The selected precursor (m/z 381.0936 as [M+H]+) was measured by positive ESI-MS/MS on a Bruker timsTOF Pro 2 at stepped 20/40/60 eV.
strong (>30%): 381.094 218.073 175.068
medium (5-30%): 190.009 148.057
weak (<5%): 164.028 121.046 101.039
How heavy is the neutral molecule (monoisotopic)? 380.0856. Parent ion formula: C18H14FN6OS+. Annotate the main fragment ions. 218.073 C11H9FN3O+, 190.009 C8H4N3OS+, 175.068 C10H8FN2+. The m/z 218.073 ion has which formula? C11H9FN3O+. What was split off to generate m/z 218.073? C7H5N3S. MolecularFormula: C18H13FN6OS. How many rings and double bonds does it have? 15. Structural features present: amide; benzene ring; imidazole; thiazole; aryl fluoride. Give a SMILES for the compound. O=C(NCc1ccc(-n2ccnc2)c(F)c1)c1csc(-c2cnccn2)n1.
